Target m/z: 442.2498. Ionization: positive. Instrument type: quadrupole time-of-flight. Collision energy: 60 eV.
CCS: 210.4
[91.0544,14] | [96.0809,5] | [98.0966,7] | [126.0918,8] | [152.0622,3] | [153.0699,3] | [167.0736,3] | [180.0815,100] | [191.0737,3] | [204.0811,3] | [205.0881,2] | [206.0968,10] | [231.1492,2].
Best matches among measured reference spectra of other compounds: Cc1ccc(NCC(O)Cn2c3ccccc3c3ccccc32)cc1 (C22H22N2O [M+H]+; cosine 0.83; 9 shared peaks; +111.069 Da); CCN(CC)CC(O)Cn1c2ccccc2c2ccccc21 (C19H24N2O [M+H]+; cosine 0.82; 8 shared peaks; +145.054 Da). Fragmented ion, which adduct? [M+H]+. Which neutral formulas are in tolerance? C28H31N3O2 (+2.0 ppm), C19H34F3N3O5 (-5.7 ppm), C23H40NO3PS (-9.4 ppm); 88 CHNOPSFCl formulas within 10 ppm. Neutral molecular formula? C28H31N3O2. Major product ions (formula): 206.0968 C15H12N+; 180.0815 C13H10N+; 91.0544 C7H7+. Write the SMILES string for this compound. O=C(NCc1ccccc1)C1CCN(CC(O)Cn2c3ccccc3c3ccccc32)CC1. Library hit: N-benzyl-1-[3-(9H-carbazol-9-yl)-2-hydroxypropyl]piperidine-4-carboxamide.
